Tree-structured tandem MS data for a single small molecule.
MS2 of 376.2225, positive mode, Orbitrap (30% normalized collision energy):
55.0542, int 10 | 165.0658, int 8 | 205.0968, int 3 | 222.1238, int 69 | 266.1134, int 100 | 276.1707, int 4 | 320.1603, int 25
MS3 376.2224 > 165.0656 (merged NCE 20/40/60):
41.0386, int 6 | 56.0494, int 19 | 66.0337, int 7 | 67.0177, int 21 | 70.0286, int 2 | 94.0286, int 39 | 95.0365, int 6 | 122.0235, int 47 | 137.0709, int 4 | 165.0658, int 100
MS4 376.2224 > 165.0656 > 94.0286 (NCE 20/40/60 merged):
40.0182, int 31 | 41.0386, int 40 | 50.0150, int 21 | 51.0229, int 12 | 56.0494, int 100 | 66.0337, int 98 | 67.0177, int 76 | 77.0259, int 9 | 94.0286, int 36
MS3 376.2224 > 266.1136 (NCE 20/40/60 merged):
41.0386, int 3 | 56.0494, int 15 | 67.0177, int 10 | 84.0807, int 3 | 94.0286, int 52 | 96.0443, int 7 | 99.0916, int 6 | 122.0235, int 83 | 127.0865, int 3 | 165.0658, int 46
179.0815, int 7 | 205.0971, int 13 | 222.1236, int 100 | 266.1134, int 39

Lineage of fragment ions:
C20H30N3O4+ -(C12H21NO2)-> C8H9N2O2+ -(C3H5NO)-> C5H4NO+
C20H30N3O4+ -(C8H14)-> C12H16N3O4+
Q: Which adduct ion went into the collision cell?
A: [M+H]+
Q: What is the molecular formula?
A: C20H29N3O4
Q: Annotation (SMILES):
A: CC1CN(C(=O)OC(C)(C)C)CCN1C(=O)c1ccnc(OCC2CC2)c1
